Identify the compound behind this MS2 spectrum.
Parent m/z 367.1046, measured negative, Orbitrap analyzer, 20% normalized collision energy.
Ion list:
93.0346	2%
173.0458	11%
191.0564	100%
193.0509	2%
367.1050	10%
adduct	[M-H]-
formula	C17H20O9
np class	Shikimates and Phenylpropanoids > Phenylpropanoids (C6-C3)
name	3-Feruloylquinic acid
smiles	COc1cc(C=CC(=O)OC2CC(O)(C(=O)O)CC(O)C2O)ccc1O
reported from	Coffea canephora, Artemisia annua, Prunus cerasus, among others
